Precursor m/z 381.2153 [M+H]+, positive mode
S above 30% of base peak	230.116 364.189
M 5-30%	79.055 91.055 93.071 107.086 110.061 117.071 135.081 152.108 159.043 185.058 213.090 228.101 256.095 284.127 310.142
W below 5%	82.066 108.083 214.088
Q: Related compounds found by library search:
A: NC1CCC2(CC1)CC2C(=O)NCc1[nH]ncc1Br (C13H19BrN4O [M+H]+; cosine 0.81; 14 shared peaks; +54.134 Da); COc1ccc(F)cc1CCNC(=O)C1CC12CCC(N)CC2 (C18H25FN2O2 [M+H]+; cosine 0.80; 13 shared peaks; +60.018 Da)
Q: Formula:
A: C21H27F3N2O
Q: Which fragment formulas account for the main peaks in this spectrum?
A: 364.189 C21H25F3NO+, 256.095 C13H13F3NO+, 230.116 C12H15F3N+, 213.090 C12H12F3+, 185.058 C10H8F3+, 152.108 C9H14NO+, 135.081 C9H11O+, 110.061 C6H8NO+
Q: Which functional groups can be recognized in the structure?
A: amide, primary amine, benzene ring, piperidine, trifluoromethyl
Q: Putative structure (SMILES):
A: C1C(C(=O)N2CCC(c3ccc(C(F)(F)F)cc3)CC2)C12CCC(N)CC2
Q: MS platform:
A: Bruker timsTOF Pro 2
Q: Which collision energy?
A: 40 eV
Q: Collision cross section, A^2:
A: 199.4
